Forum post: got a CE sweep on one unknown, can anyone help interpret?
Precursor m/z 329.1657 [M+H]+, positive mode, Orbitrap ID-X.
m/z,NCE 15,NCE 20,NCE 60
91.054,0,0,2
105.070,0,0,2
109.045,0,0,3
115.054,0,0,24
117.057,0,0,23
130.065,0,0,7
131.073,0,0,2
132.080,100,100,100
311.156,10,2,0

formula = C19H21FN2O2
smiles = CC(Cc1ccccc1F)NC(=O)NC1Cc2ccccc2C1O
